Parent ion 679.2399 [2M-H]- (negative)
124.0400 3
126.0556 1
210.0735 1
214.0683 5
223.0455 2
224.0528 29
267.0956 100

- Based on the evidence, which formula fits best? C16H18F2N2O4
- Which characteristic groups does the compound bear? carboxylic acid, amide, lactam, benzene ring, aryl fluoride
- Structure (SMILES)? CN1CC(C(=O)N(CCC(=O)O)Cc2ccc(F)c(F)c2)CC1=O
- MS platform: Bruker timsTOF Pro 2
- CE: 60 eV
- CCS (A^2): 254.7
